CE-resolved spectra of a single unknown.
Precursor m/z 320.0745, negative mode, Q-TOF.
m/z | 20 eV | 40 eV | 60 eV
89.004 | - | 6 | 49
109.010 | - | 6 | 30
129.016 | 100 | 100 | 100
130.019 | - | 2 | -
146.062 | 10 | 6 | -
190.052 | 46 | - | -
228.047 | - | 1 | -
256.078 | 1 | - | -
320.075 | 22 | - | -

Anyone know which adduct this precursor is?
[M-H]-
Annotate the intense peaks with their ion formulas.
129.016 C6H3F2O-; 109.010 C6H2FO-; 89.004 C6HO-
From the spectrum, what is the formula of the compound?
C16H13F2NO4
Please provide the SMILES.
O=C(O)c1cccc(C(=O)NCCOc2ccc(F)cc2F)c1
